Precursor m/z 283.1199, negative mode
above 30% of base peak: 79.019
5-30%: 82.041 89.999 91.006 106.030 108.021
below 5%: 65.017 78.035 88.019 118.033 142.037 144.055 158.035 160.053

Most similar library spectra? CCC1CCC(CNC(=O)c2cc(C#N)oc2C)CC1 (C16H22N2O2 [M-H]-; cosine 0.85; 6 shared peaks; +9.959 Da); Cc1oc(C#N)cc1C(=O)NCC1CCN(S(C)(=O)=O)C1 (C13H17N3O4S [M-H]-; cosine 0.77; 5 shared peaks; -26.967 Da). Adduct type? [M-H]-. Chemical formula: C15H16N4O2. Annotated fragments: 106.030 C6H4NO-, 89.999 C5NO-, 79.019 C5H3O-. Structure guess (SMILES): C1CC1C(C)n1nccc1NC(=O)c1cc(C#N)oc1C. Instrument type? Bruker timsTOF Pro 2. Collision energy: 60 eV. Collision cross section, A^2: 168.4.
